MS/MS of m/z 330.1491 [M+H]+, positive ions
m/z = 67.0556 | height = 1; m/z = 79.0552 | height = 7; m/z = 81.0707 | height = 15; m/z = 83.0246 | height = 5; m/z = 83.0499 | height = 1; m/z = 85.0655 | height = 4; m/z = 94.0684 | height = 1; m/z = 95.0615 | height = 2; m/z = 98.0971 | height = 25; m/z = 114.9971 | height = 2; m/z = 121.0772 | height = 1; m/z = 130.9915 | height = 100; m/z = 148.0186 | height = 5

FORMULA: C14H23N3O4S
PRECURSOR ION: C14H24N3O4S+
FRAGMENTS: 130.9915 C3H3N2O2S+; 98.0971 C6H12N+; 85.0655 C5H9O+; 81.0707 C6H9+; 79.0552 C6H7+
SMILES: O=S(=O)(NC1CCCCC1O)c1cnn(C2CCOCC2)c1
INSTRUMENT: Bruker timsTOF Pro 2
COLLISION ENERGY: 60 eV
CCS: 180.1
